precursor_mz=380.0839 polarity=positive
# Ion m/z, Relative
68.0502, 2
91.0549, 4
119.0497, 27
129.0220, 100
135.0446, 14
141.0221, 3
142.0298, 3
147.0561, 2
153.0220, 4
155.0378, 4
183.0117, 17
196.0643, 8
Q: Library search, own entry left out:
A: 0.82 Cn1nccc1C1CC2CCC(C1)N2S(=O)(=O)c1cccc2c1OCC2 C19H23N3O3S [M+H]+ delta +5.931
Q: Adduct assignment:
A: [M+H]+
Q: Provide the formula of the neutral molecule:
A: C17H18ClN3O3S
Q: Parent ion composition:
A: C17H19ClN3O3S+
Q: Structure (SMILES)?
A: O=S(=O)(c1ccc2c(c1)CCO2)N1CCN(c2ncccc2Cl)CC1
Q: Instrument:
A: Bruker timsTOF Pro 2
Q: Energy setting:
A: 40 eV
Q: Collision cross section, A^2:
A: 183.9
